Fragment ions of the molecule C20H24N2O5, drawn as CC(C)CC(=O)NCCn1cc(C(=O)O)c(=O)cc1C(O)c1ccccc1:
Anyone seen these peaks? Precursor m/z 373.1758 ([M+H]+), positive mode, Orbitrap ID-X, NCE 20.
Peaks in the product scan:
{"mz": [373.1763, 290.1029, 289.1187], "RelativeIntensity": [37, 106, 999]}
